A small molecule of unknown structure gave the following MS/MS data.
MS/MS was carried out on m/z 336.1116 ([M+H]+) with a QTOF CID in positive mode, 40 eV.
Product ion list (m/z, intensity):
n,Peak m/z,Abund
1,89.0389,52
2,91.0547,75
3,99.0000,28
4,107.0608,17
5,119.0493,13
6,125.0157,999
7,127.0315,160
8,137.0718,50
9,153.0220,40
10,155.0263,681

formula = C16H18ClN3O3
smiles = c1cc(OC)c(CNC(=O)Cn2cc3c(n2)CCOC3)cc1Cl
